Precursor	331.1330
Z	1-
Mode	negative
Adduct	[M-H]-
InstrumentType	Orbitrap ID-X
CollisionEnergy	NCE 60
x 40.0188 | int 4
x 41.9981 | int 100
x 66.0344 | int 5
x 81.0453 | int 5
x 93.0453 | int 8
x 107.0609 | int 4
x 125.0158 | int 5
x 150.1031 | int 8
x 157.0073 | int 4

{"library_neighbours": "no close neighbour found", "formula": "C17H21ClN4O", "precursor_ion": "C17H20ClN4O-", "fragments": "150.1031 C8H12N3-; 93.0453 C5H5N2-; 41.9981 CNO-", "rdbe": "9", "smiles": "CN1CCCC1c1cc(C(=O)NCCc2ccc(Cl)cc2)n[nH]1"}
